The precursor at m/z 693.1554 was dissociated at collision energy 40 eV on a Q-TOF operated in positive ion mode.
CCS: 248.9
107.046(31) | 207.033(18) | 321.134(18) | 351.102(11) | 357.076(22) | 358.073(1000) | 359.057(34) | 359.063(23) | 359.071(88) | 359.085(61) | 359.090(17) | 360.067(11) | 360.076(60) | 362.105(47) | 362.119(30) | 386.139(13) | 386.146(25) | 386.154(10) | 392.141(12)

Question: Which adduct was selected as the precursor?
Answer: [2M+Na]+
Question: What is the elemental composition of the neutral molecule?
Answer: C16H17NO5S
Question: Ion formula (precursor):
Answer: C32H34N2NaO10S2+
Question: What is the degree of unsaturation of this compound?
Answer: 9
Question: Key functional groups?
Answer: carboxylic acid; methoxy; aniline nitrogen; sulfonamide; benzene ring
Question: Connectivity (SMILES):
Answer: S(=O)(=O)(Nc1ccc(C)cc1)c1cc(CC(=O)O)ccc1OC
